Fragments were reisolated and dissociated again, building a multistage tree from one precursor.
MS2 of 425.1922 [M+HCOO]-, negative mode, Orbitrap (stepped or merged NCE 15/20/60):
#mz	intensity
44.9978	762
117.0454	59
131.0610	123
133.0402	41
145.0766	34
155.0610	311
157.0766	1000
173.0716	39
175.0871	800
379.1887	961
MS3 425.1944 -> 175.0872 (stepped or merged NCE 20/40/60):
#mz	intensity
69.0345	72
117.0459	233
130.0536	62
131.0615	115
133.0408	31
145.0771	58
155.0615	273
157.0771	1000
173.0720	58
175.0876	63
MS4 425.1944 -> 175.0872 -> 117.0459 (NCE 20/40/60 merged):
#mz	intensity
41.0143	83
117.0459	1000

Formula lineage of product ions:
C21H25N6O4- -(C11H14N4O3)-> C10H11N2O- -(C3H6O)-> C7H5N2-
Neutral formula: C20H24N6O2
Give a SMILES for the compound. N1(c2ncccn2)CCCC(NC(=O)Nc2ccccc2N2CCCC2=O)C1
